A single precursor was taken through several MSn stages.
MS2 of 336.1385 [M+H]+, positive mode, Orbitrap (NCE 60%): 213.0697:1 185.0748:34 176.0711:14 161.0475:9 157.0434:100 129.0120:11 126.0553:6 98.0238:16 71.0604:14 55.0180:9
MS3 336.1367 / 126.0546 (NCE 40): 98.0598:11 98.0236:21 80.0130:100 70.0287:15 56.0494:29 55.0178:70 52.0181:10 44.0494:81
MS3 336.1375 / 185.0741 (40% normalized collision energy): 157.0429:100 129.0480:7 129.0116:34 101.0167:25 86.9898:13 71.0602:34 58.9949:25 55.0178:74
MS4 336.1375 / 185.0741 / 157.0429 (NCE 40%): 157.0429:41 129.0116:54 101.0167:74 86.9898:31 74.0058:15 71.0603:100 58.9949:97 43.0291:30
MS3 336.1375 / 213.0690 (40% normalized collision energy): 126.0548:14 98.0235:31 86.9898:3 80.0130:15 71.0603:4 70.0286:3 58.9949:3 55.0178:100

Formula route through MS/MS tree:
C16H22N3O3S+, minus C10H14N2OS gives C6H8NO2+
C16H22N3O3S+, minus C8H9NO2 gives C8H13N2OS+, minus C2H4 gives C6H9N2OS+
C16H22N3O3S+, minus C7H9NO gives C9H13N2O2S+
1. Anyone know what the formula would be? C16H21N3O3S
2. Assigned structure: CCN=C1SC(C(=O)Nc2ccccc2OC)CC(=O)N1CC
